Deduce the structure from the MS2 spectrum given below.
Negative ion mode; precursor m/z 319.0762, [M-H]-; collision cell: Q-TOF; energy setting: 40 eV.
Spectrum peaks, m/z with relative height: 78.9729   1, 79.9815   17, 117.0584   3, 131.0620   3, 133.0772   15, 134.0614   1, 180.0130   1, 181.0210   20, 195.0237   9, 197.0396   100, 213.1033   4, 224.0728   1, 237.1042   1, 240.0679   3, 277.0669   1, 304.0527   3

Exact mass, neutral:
320.0831
Can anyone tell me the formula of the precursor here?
C15H15N2O4S-
Can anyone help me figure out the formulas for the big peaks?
197.0396 C8H9N2O2S-, 195.0237 C8H7N2O2S-, 181.0210 C8H7NO2S-, 117.0584 C8H7N-, 79.9815 H2NO2S-
m/z 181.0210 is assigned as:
C8H7NO2S-
Seeing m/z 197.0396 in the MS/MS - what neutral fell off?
C7H6O2
Formula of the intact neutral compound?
C15H16N2O4S
How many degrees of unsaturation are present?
9
Functional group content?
amide, sulfonamide, benzene ring, furan
Which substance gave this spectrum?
1-(2,5-dimethylfuran-3-carbonyl)-2,3-dihydro-1H-indole-6-sulfonamide
Annotated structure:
c1(C(=O)N2CCc3ccc(S(N)(=O)=O)cc32)cc(C)oc1C
